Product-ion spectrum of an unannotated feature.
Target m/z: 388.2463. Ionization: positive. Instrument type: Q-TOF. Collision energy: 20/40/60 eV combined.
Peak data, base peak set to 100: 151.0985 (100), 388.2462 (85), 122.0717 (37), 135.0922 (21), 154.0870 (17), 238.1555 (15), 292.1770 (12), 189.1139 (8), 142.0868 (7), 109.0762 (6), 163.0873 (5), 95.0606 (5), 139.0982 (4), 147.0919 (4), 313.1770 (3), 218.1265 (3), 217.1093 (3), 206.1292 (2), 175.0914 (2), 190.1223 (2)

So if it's [M+H]+, the molecule itself is 388.2463 - 1.0073 = 387.2390 Da.
A 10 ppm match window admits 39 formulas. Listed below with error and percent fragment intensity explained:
C16H30FN7O3 -1.0 ppm, 78%
C19H29N7O2 +1.9 ppm, 87%
C17H34N5O3P -2.3 ppm, 89%
C18H34ClN5O2 -2.8 ppm, 79%
C16H33N7O2S -6.8 ppm, 85%
Parsimony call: C19H29N7O2 (+1.9 ppm, RDBE 9) beats C17H34N5O3P, which covers the fragments equally but needs more heteroatom kinds.
How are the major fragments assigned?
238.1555 C12H20N3O2+, loss of C7H10N4
154.0870 C8H12NO2+, loss of C11H18N6
151.0985 C7H11N4+, loss of C12H19N3O2
135.0922 C8H11N2+, loss of C11H19N5O2
122.0717 C6H8N3+, loss of C13H22N4O2
Fragment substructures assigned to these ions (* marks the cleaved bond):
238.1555 *C1CC(=O)N(CCOC)C1c1cnn(C)c1C
154.0870 *CC1CC(=O)N(CCOC)C1*
151.0985 *CNc1ccnc(N(C)C)n1
122.0717 *c1ccnc(N(C)C)n1
What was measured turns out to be COCCN1C(=O)CC(CNc2ccnc(N(C)C)n2)C1c1cnn(C)c1C, i.e. C19H29N7O2.
